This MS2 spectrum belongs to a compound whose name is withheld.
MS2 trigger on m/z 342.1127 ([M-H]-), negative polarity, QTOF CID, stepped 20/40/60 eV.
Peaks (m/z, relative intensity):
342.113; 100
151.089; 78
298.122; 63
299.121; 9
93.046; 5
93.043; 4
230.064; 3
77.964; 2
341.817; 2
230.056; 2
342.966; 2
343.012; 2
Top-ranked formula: C14H21N3O5S. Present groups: carboxylic acid, sulfonamide, piperidine, pyrazole. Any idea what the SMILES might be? O=C(O)C1CCCN(S(=O)(=O)c2cnn(C3CCOCC3)c2)C1.
